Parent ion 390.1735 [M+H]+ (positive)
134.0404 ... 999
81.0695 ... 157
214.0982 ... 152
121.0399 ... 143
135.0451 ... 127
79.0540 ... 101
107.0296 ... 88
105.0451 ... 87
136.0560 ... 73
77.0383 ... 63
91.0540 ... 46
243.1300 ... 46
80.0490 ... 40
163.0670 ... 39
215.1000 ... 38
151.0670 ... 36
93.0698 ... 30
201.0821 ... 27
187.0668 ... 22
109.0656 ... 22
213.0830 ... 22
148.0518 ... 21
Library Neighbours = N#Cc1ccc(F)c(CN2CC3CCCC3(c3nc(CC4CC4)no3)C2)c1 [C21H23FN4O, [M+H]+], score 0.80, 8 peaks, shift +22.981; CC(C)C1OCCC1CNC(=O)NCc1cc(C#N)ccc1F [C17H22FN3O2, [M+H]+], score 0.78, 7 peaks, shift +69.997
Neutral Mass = 389.1652
Candidate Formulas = C13H31N3O6S2 (+2.0 ppm), C22H20FN5O (+2.7 ppm), C16H27F4NO3S (+3.7 ppm), C17H20F5N5 (+6.0 ppm); 87 CHNOPSFCl formulas within 10 ppm
Formula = C22H20FN5O
Fragments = 214.0982 C12H12N3O+, 136.0560 C8H7FN+, 134.0404 C8H5FN+, 107.0296 C7H4F+, 105.0451 C6H5N2+, 81.0695 C6H9+, 79.0540 C6H7+, 77.0383 C6H5+
Groups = tertiary amine, nitrile, benzene ring, pyridine, pyrrolidine, aryl fluoride
Smiles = c1(C#N)ccc(F)cc1CN1CC2CCCC2(c2nc(-c3cccnc3)no2)C1
Instrument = Bruker timsTOF Pro 2
Collision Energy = 60 eV
Ccs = 191.1
